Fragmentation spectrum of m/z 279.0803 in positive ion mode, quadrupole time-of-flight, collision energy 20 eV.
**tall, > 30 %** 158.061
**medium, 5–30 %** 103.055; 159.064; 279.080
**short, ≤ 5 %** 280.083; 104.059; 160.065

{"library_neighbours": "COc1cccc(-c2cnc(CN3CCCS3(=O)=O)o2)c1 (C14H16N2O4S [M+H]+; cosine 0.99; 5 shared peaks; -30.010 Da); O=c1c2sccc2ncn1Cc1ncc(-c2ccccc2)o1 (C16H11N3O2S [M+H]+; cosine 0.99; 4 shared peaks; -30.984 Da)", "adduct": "[M+H]+", "neutral_mass": "278.0725", "formula": "C13H14N2O3S", "smiles": "O=S1(=O)CCCN1Cc1ncc(-c2ccccc2)o1"}
